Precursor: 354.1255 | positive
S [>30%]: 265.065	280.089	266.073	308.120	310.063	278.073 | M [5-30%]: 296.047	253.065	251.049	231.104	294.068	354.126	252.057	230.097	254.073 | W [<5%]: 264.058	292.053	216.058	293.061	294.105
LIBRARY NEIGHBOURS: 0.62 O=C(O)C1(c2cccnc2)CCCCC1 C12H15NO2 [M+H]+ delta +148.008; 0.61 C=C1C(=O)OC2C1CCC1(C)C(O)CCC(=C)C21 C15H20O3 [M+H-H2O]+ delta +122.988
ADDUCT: [M+H]+
NEUTRAL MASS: 353.1183
CANDIDATE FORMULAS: C21H20ClNO2 (-0.1 ppm), C11H18ClF2N7O2 (+1.0 ppm), C8H19ClF3N7O3 (-2.2 ppm), C12H24N3O5PS (+2.3 ppm), C16H20ClF4NO (+3.6 ppm); 42 CHNOPSFCl formulas within 5 ppm
FORMULA: C21H20ClNO2
FRAGMENTS: 310.063 C18H13ClNO2+, 308.120 C20H19ClN+, 296.047 C17H11ClNO2+, 294.068 C18H13ClNO+, 280.089 C18H15ClN+, 278.073 C18H13ClN+, 266.073 C17H13ClN+, 231.104 C17H13N+
CLASS: Organoheterocyclic compounds > Quinolines and derivatives > Phenylquinolines
GROUPS: carboxylic acid, benzene ring, pyridine, aryl chloride
SMILES: CCCC(C(=O)O)c1c(C)nc2ccc(Cl)cc2c1-c1ccccc1
NAME: HIV-1 integrase inhibitor 2
INSTRUMENT: Orbitrap ID-X
COLLISION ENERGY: NCE 60%
